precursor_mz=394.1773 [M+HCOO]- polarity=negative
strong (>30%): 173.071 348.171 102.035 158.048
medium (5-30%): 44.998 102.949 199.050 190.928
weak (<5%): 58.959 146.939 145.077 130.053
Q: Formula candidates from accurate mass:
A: C12H25FN7O2P (-0.1 ppm), C21H23N3O2 (+0.2 ppm), C13H24F5N3O2 (+0.7 ppm), C14H23N9S (-1.8 ppm), C18H27ClF3N (+2.0 ppm); 19 CHNOPSFCl formulas within 5 ppm
Q: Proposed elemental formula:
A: C21H23N3O2
Q: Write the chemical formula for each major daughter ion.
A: 348.171 C21H22N3O2-; 199.050 C11H7N2O2-; 173.071 C10H9N2O-; 158.048 C9H6N2O-; 102.035 C7H4N-
Q: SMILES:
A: CCCCc1ccc(NC(=O)Cc2nn(C)c(=O)c3ccccc23)cc1
Q: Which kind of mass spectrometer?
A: Orbitrap ID-X, MSn scans merged into one pseudo-MS2
Q: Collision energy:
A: merged NCE 15/20/40/60
